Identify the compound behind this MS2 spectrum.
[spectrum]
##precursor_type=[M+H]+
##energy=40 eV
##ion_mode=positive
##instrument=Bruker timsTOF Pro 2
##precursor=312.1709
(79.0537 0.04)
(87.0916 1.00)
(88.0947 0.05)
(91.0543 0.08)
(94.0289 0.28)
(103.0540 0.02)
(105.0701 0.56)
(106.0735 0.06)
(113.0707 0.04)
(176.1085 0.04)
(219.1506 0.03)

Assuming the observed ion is [M+H]+, M is 312.1709 - 1.0073 = 311.1636 Da.
Taking C18H21N3O2 from the 25 candidates at 10 ppm (+0.8 ppm error, RDBE 10).
Sub-formulas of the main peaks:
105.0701 C8H9+, loss of C10H13N3O2
94.0289 C5H4NO+, loss of C13H18N2O
91.0543 C7H7+, loss of C11H15N3O2; benzyl/tropylium
87.0916 C4H11N2+, loss of C14H11NO2
79.0537 C6H7+, loss of C12H15N3O2
Bond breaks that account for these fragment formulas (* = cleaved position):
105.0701 *CCc1ccccc1
94.0289 *C(=O)c1ccc[nH]1
91.0543 *Cc1ccccc1
87.0916 *N1CCN(*)CC1
The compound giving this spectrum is 3-phenyl-1-[4-(1H-pyrrole-2-carbonyl)piperazin-1-yl]propan-1-one, C18H21N3O2, SMILES O=C(CCc1ccccc1)N1CCN(C(=O)c2ccc[nH]2)CC1.
